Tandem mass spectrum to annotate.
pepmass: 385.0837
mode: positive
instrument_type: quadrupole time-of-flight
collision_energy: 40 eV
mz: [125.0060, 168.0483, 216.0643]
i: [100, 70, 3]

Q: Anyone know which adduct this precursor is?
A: [M+H]+
Q: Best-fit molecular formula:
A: C17H15F3N2O3S
Q: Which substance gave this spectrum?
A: 4-(5-methylthiophene-2-carbonyl)-3-[4-(trifluoromethoxy)phenyl]piperazin-2-one
Q: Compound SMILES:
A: Cc1ccc(C(=O)N2CCNC(=O)C2c2ccc(OC(F)(F)F)cc2)s1
